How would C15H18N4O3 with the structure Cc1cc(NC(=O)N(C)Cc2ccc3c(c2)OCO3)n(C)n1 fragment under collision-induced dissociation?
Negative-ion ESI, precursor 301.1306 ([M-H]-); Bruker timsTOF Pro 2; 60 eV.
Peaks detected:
65.004=8 90.036=5 91.020=100 [C6H3O-] 95.049=3 [C6H7O-] 118.029=19 [C7H4NO-] 120.044=5 [C7H6NO-] 121.029=14 [C7H5O2-] 134.060=3 [C8H8NO-]
CCS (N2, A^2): 179.0
